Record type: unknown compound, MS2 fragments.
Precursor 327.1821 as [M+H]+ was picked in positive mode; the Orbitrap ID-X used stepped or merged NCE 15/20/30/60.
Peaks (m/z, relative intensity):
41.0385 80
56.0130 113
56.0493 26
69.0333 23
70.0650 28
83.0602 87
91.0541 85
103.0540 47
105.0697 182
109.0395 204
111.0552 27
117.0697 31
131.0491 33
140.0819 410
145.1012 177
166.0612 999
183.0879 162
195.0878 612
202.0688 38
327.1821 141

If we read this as [M+H]+, the neutral should be 327.1821 - 1.0073 = 326.1748 Da.
5 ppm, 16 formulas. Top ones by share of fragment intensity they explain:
C11H22N10S -0.4 ppm, 75%
C10H24ClFN8O +0.8 ppm, 69%
C18H22N4O2 +1.7 ppm, 99%
C15H23FN4O3 -1.8 ppm, 99%
C18H30OS2 +3.1 ppm, 42%
Candidate C18H22N4O2 preferred (+1.7 ppm, RDBE 10); candidates such as C15H23FN4O3 achieve the same coverage only with more heteroatom kinds.
Working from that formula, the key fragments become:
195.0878 C8H11N4O2+, loss of C10H12
183.0879 C7H11N4O2+, loss of C11H12
166.0612 C7H8N3O2+, loss of C11H15N
145.1012 C11H13+, loss of C7H10N4O2
140.0819 C6H10N3O+, loss of C12H13NO
109.0395 C5H5N2O+, loss of C13H18N2O
91.0541 C7H7+, loss of C11H16N4O2; benzyl/tropylium
83.0602 C4H7N2+, loss of C14H16N2O2
56.0130 C2H2NO+, loss of C16H21N3O
Confirmed: CC1(C)CN(C(=O)NCc2nc(C3CC3)no2)C1c1ccccc1 (C18H22N4O2).
